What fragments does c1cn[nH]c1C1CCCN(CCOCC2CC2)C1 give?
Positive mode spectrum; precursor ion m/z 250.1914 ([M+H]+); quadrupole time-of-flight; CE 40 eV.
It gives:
x=81.0455, h=76;
x=96.0812, h=84;
x=121.0764, h=39;
x=135.0923, h=100;
x=164.1187, h=36;
x=178.1346, h=69;
x=194.1292, h=36;
x=196.1453, h=32
CCS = 159.9
